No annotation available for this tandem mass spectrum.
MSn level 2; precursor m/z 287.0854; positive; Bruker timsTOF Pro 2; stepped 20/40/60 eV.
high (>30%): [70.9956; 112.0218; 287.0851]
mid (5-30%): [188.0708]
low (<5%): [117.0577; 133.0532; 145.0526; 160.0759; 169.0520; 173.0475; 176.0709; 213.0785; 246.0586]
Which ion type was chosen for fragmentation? [M+H]+. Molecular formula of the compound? C15H14N2O2S. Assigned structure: COc1ccc2c(OCc3csc(C)n3)ccnc2c1.
